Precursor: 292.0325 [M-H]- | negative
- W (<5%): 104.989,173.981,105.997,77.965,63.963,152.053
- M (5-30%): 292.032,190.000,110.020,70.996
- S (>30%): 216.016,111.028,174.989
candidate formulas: C10H15NO5S2 (+2.1 ppm), C9H2F3N9 (+4.3 ppm), C15H13Cl2NO (+8.0 ppm); 53 CHNOPSFCl formulas within 10 ppm
formula: C10H15NO5S2
precursor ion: C10H14NO5S2-
fragments: 216.016 C8H10NO2S2-, 190.000 C6H8NO2S2-, 174.989 C6H7O2S2-, 111.028 C6H7S-, 110.020 C6H6S-
smiles: N(C(COC)C(=O)O)S(=O)(=O)c1sc(C)cc1C
instrument: Bruker timsTOF Pro 2
collision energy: 20/40/60 eV combined
ccs: 161.6
